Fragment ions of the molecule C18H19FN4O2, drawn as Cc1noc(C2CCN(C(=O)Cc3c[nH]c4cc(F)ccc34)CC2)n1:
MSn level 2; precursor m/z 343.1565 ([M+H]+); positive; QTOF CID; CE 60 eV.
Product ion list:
75.0236;2
84.0817;4
101.0392;11
112.0764;2
121.0457;3
128.0500;12
146.0407;5
148.0562;100
